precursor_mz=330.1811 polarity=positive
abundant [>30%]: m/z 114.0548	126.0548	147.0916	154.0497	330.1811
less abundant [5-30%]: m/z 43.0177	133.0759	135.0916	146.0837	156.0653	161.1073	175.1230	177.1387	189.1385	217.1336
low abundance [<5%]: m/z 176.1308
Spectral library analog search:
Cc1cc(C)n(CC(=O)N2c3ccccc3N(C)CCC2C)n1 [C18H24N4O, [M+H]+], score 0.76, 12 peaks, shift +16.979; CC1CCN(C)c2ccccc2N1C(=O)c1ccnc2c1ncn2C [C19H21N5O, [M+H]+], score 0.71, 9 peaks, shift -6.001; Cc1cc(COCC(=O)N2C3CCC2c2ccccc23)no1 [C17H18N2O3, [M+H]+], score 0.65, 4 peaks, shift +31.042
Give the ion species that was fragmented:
[M+H]+
Anyone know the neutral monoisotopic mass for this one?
329.1739
Molecular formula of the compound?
C18H23N3O3
Key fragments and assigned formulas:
175.1230 C11H15N2+, 154.0497 C7H8NO3+, 147.0916 C9H11N2+, 126.0548 C6H8NO2+, 114.0548 C5H8NO2+
Q: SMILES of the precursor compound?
Cc1cc(COCC(=O)N2c3ccccc3N(C)CCC2C)no1
Instrument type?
Orbitrap ID-X
CE:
NCE 20/30/60 merged
